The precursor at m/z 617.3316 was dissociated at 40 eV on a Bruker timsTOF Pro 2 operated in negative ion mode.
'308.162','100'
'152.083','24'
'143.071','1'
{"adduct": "[2M-H]-", "formula": "C15H23N3O4", "name": "3-{[2-(methoxymethyl)-6-methylpyrimidin-4-yl]amino}-2-(oxan-4-yl)propanoic acid", "smiles": "COCc1nc(C)cc(NCC(C(=O)O)C2CCOCC2)n1"}
